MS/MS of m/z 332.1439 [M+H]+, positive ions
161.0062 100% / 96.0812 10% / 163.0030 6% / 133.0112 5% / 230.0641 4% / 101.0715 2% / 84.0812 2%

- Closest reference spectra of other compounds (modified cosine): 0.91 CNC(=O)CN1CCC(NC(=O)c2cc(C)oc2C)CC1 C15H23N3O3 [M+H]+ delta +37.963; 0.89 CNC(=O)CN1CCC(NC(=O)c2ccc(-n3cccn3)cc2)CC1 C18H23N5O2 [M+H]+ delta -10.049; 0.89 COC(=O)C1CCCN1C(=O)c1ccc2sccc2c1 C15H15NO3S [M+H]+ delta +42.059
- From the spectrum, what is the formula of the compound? C17H21N3O2S
- Which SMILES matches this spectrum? CNC(=O)CN1CCC(NC(=O)c2csc3ccccc23)CC1
- Identify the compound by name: N-{1-[(methylcarbamoyl)methyl]piperidin-4-yl}-1-benzothiophene-3-carboxamide
- Which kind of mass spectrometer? Bruker timsTOF Pro 2
- Energy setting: 40 eV
- CCS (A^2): 182.2
